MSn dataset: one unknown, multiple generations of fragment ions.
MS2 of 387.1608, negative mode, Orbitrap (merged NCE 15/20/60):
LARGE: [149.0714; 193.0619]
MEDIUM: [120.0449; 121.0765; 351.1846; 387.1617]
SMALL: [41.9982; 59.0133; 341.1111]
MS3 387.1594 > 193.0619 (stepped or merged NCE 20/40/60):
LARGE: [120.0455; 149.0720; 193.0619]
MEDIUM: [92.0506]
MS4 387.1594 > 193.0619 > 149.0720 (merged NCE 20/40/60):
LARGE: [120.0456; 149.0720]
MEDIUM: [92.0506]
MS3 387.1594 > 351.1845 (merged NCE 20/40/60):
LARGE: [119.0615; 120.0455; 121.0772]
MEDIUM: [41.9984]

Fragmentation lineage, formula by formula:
C20H24ClN4O2- -(ClH)-> C20H23N4O2-
- Identify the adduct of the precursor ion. [M+Cl]-
- Empirical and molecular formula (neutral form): C20H24N4O2
- SMILES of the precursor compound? O=C(NC1CCCN(C(=O)c2ccccc2)C1)c1n[nH]c2c1CCCC2
